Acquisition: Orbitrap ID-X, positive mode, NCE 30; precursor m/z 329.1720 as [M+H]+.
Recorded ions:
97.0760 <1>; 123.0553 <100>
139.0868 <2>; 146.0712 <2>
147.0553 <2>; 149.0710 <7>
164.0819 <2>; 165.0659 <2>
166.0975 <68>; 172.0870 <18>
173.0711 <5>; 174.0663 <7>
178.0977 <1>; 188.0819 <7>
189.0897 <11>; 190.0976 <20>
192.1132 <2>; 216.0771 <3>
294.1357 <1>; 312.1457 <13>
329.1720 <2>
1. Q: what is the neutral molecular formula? C16H20N6O2
2. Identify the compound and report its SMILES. Cc1cc(C(=O)N2CCN(c3ncccc3C(N)=O)CC2)n(C)n1
